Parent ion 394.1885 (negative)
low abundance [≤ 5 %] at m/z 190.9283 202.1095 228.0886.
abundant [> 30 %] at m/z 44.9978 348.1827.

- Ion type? [M+HCOO]-
- what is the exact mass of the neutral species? 349.1903
- Which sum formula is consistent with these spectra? C20H23N5O
- Major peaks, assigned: 348.1827 C20H22N5O-, 228.0886 C11H10N5O-
- Notes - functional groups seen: amide; benzene ring
- Write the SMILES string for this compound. CCC(C(=O)NCCNc1ccc(-n2cccc2)nn1)c1ccccc1
- Instrument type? Orbitrap ID-X
- Collision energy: 20% (normalized)
